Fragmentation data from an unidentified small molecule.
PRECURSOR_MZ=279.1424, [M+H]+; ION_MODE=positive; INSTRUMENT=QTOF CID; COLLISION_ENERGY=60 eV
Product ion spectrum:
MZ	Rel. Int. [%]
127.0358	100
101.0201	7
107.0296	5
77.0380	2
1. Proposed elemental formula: C14H16F2N4
2. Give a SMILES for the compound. Fc1cccc(F)c1CN1CCCCC1c1nc[nH]n1
